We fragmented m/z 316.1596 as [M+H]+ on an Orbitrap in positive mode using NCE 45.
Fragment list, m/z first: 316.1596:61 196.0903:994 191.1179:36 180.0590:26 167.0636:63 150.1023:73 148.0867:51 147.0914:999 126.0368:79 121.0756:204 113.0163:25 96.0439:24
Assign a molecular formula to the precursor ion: C16H22N5S+
Fragment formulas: 196.0903 C9H14N3S+; 167.0636 C8H11N2S+; 150.1023 C8H12N3+; 147.0914 C9H11N2+; 121.0756 C7H9N2+
What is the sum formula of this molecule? C16H21N5S
Calculate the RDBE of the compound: 9
Identify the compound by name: 4,5-dimethyl-2-(methylsulfanyl)-6-[4-(pyridin-2-yl)piperazin-1-yl]pyrimidine
Give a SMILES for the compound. CSc1nc(C)c(C)c(N2CCN(c3ccccn3)CC2)n1
